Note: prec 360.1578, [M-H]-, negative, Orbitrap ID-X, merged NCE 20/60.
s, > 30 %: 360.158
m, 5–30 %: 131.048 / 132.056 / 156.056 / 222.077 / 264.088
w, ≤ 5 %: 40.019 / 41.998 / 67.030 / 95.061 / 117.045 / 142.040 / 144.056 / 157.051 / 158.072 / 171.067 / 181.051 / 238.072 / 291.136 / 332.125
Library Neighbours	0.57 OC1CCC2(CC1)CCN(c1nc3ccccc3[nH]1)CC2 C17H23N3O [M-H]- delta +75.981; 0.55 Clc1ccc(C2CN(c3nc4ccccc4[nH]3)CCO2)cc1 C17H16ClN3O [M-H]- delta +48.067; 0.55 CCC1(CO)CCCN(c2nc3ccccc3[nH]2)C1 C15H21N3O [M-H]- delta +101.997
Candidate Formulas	C19H19N7O (-0.1 ppm), C19H27N3S2 (+1.2 ppm), C11H29ClN5O4P (+1.4 ppm), C12H25F2N3O7 (-2.7 ppm); 31 CHNOPSFCl formulas within 5 ppm
Formula	C19H19N7O
Groups	lactam, benzene ring, imidazole, pyrazole
Name	1-(1H-1,3-BENZODIAZOL-2-YL)-4-(1-ETHYL-1H-PYRAZOL-4-YL)-3-METHYL-1H,4H,5H,6H,7H-PYRAZOLO[3,4-B]PYRIDIN-6-ONE
Smiles	CCn1cc(C2CC(=O)Nc3c2c(C)nn3-c2nc3ccccc3[nH]2)cn1
